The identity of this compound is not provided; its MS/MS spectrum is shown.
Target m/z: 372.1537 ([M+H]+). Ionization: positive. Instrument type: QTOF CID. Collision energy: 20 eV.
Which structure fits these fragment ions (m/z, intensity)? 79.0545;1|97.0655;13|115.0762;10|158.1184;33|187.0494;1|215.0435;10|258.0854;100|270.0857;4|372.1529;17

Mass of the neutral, [M+H]+ basis: 372.1537 - 1.0073 = 371.1464 Da
83 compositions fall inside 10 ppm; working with C17H20F3N3O3 (+2.0 ppm; RDBE 8).
Can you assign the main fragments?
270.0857 C12H11F3N3O+, loss of C5H10O2
258.0854 C11H11F3N3O+, loss of C6H10O2
215.0435 C9H6F3N2O+, loss of C8H15NO2
158.1184 C8H16NO2+, loss of C9H5F3N2O
115.0762 C6H11O2+, loss of C11H10F3N3O
97.0655 C6H9O+, loss of C11H12F3N3O2
Substructures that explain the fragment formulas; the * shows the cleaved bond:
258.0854 *N(C)Cc1nc(-c2ccc(C(F)(F)F)cc2)no1
215.0435 *c1nc(-c2ccc(C(F)(F)F)cc2)no1
158.1184 *CN(C)C1(CO)CCOCC1
115.0762 *C1(CO)CCOCC1
These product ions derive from CN(Cc1nc(-c2ccc(C(F)(F)F)cc2)no1)C1(CO)CCOCC1, molecular formula C17H20F3N3O3.
